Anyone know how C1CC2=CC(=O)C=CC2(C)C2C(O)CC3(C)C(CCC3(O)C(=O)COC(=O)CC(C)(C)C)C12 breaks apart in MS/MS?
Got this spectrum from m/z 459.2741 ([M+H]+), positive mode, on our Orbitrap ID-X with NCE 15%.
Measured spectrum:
strong (>30%): 441.2635 [C27H37O5+] 325.1797 [C21H25O3+] 307.1690 [C21H23O2+] 289.1583 [C21H21O+] 147.0800 [C10H11O+] 99.0800 [C6H11O+]
medium (5-30%): 279.1738 [C20H23O+] 265.1583 [C19H21O+] 237.1276 [C17H17O+] 157.0856 [C8H13O3+] 71.0851 [C5H11+] 57.0696 [C4H9+]
